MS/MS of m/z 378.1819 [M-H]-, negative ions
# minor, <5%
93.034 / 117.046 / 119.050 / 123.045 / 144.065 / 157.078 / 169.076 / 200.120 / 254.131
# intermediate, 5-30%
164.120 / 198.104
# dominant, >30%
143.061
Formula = C22H25N3O3
Fragments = 200.120 C12H14N3-, 198.104 C12H12N3-, 157.078 C10H9N2-, 143.061 C9H7N2-, 123.045 C7H7O2-
Smiles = CC(Oc1cccc(CO)c1)C(=O)N1CCC(c2c[nH]c3ncccc23)CC1
Instrument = Bruker timsTOF Pro 2
Collision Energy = 60 eV
Ccs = 201.6
